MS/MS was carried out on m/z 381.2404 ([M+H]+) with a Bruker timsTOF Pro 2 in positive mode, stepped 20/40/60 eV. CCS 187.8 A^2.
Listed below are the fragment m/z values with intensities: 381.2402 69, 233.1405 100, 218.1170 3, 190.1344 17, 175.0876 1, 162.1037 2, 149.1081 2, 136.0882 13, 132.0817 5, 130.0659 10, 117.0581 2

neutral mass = 380.2325
fragments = 233.1405 C12H17N4O+; 218.1170 C11H14N4O+; 190.1344 C11H16N3+; 136.0882 C7H10N3+; 132.0817 C9H10N+; 130.0659 C9H8N+
formula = C21H28N6O
rdbe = 11
groups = aniline nitrogen, urea, pyridine, piperidine, pyrrolidine, pyrimidine
smiles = CCc1cc(N2CCC(NC(=O)N3CCCC3c3ccncc3)CC2)ncn1
